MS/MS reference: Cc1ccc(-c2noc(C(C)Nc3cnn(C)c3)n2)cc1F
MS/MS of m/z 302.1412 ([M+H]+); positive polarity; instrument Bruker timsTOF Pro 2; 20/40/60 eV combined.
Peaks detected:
# BIG PEAKS (>30%)
124.088
# MID-SIZE PEAKS (5-30%)
83.061 [C4H7N2+], 97.076, 109.045 [C7H6F+], 149.052 [C8H6FN2+], 177.046 [C9H6FN2O+], 302.142 [C15H17FN5O+]
# SMALL PEAKS (<5%)
81.046, 82.053 [C4H6N2+], 83.030, 95.061
Collision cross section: 180.6
